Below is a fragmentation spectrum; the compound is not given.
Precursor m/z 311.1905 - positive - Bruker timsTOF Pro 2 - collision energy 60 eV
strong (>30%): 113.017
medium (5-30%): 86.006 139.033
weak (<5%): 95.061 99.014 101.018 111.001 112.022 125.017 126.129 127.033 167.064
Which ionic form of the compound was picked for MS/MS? [M+H]+. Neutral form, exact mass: 310.1827. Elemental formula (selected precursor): C15H27N4OS+. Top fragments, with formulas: 139.033 C6H7N2S+; 113.017 C4H5N2S+; 86.006 C3H4NS+. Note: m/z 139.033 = C6H7N2S+. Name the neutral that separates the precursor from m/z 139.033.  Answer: C9H20N2O. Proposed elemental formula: C15H26N4OS. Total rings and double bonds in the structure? 5. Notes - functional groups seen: amide; secondary amine; aniline nitrogen; piperidine; thiazole. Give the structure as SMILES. CNC(=O)C(CC(C)C)NC1CCN(c2nccs2)CC1.
